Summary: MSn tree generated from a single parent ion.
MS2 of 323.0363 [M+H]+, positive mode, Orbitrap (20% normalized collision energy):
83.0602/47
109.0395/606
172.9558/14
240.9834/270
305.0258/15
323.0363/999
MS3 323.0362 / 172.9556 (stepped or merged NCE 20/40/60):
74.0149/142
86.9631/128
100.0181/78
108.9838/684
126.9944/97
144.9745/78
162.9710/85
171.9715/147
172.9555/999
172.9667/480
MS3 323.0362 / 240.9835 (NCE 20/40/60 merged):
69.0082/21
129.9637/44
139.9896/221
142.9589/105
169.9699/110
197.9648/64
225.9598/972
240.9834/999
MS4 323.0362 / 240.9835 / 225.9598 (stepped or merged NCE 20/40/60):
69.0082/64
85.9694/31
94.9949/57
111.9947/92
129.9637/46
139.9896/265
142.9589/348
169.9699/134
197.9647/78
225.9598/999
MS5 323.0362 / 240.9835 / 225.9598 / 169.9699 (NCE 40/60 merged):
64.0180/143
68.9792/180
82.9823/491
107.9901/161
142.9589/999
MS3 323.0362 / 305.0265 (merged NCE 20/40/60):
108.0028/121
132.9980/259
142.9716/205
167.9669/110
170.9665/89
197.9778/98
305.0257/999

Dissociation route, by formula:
C13H12ClN4O2S+, minus C4H6N2 gives C9H6ClN2O2S+, minus CH3 gives C8H3ClN2O2S+, minus C2O2 gives C6H3ClN2S+
C13H12ClN4O2S+, minus H2O gives C13H10ClN4OS+
{"formula": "C13H11ClN4O2S", "smiles": "COc1ccc(Cl)c2sc(NC(=O)c3ccnn3C)nc12"}
